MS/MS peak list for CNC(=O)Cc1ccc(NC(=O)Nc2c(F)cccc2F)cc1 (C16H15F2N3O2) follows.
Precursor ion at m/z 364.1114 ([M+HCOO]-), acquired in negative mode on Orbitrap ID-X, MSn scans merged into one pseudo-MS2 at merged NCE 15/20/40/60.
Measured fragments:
Tall: m/z 318.1049; 189.0660; 163.0875; 132.0453; 128.0315
Medium: m/z 106.0662; 41.9984
Short: m/z 133.0533; 122.0611; 104.0507; 88.0194; 58.0297
